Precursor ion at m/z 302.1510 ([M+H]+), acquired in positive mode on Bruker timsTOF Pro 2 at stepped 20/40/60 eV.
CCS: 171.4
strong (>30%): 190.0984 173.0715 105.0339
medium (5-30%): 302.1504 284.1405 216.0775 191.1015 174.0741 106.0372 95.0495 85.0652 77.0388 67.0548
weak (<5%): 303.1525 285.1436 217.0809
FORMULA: C16H19N3O3
RDBE: 9
SMILES: CC(NC(=O)C1(O)CCCC1)c1noc(-c2ccccc2)n1
